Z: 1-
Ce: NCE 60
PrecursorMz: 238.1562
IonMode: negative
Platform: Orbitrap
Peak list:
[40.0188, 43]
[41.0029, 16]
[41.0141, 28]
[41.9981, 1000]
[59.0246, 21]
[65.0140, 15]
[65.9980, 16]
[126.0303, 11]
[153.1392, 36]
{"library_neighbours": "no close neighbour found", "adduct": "[M-H]-", "formula": "C12H21N3O2", "rdbe": "4", "class": "Pyrimidines and pyrimidine derivatives", "smiles": "CCCCCCCCNc1cc(=O)[nH]c(=O)[nH]1"}
